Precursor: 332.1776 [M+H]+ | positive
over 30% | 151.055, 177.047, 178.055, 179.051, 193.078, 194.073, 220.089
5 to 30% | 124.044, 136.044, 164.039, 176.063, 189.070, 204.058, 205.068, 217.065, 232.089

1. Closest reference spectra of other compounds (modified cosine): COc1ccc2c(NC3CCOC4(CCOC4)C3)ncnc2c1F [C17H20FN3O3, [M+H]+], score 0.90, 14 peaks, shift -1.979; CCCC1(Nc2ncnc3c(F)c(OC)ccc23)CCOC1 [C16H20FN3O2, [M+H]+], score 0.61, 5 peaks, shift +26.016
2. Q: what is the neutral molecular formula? C18H22FN3O2
3. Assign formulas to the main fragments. 232.089 C12H11FN3O+; 220.089 C11H11FN3O+; 204.058 C10H7FN3O+; 194.073 C9H9FN3O+; 178.055 C9H7FN2O+; 177.047 C9H6FN2O+; 164.039 C8H5FN2O+; 136.044 C7H5FN2+
4. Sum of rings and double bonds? 9
5. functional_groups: methoxy; benzene ring; pyrimidine; aryl fluoride
6. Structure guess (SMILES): c1(NC2CCOC3(CCCC3)C2)ncnc2c(F)c(OC)ccc12
7. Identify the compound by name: 8-fluoro-7-methoxy-N-{6-oxaspiro[4.5]decan-9-yl}quinazolin-4-amine
8. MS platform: Bruker timsTOF Pro 2
9. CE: 60 eV
10. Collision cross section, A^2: 181.4
